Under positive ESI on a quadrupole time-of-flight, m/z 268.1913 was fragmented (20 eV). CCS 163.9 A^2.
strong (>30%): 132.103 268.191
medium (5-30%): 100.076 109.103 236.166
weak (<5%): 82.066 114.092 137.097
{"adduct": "[M+H]+", "precursor_ion": "C15H26NO3+", "neutral_losses": "CH4O (methanol) to 236.166", "formula": "C15H25NO3", "rdbe": "4", "smiles": "COCC1CC(O)CN1C(=O)CC1CC2CCC1C2"}
